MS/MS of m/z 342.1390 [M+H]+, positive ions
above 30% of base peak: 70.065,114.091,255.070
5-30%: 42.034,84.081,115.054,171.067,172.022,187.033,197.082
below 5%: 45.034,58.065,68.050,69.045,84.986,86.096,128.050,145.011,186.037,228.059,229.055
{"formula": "C17H19N5OS", "name": "4-)2-)(5-Phenyl-)1,2,4(triazolo)1,5-a(pyrimidin-7-yl)sulfanyl(ethyl(morpholine", "smiles": "n1c(-c2ccccc2)cc(SCCN2CCOCC2)n2ncnc12", "instrument": "Orbitrap ID-X", "collision_energy": "60% (normalized)"}
